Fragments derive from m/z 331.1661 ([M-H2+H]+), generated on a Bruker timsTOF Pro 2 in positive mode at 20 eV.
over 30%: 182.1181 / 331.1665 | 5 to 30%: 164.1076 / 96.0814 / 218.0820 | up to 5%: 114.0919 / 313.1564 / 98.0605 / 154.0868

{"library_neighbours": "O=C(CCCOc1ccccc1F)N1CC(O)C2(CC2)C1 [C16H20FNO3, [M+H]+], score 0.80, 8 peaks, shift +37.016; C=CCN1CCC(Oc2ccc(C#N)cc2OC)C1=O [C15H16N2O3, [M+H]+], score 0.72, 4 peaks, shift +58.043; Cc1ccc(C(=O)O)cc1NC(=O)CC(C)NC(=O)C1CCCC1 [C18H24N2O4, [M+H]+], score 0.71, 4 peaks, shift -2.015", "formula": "C18H24N2O4", "rdbe": "8", "smiles": "CCCC(=O)N1CCCCC1C(=O)Nc1ccc(C)c(C(=O)O)c1"}
